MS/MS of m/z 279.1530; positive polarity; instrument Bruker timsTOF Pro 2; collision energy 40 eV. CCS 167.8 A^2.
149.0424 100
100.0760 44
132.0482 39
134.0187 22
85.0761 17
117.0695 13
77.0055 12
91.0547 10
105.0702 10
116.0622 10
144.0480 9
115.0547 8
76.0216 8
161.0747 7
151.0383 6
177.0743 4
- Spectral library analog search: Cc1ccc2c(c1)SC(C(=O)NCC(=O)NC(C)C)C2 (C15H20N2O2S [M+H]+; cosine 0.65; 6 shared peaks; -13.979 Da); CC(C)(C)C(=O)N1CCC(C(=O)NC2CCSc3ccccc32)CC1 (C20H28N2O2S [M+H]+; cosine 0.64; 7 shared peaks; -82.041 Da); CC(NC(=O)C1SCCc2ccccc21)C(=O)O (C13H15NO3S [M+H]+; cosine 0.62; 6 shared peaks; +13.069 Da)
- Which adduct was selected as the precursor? [M+H]+
- Assigned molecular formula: C15H22N2OS
- Precursor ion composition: C15H23N2OS+
- double_bond_equivalents: 6
- What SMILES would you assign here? CC(CN)C(=O)N1CCSC(C)C1c1ccccc1
- What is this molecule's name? 3-amino-2-methyl-1-(2-methyl-3-phenylthiomorpholin-4-yl)propan-1-one
